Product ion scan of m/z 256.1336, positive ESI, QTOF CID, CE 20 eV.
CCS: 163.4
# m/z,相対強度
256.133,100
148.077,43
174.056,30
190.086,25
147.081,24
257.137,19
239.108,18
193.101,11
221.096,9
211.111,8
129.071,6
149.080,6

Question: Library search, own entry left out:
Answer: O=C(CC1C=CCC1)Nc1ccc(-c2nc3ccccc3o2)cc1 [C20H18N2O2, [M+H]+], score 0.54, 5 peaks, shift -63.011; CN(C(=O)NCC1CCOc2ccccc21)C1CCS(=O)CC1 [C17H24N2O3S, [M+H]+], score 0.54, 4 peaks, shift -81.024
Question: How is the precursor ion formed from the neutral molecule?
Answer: [M+H-H2O]+
Question: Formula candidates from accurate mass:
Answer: C16H19NO3 (+1.4 ppm), C10H20N5O2P (+5.2 ppm), C10H21F2NO5 (-6.9 ppm); 13 CHNOPSFCl formulas within 10 ppm
Question: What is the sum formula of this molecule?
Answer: C16H19NO3
Question: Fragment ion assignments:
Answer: 239.108 C16H15O2+; 211.111 C15H15O+; 190.086 C11H12NO2+; 174.056 C10H8NO2+; 148.077 C9H10NO+
Question: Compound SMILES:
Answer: O=C(O)c1cccc(CCNC(=O)C2CC2C2CC2)c1
Question: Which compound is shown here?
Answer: 3-[2-({[1,1'-bi(cyclopropane)]-2-yl}formamido)ethyl]benzoic acid
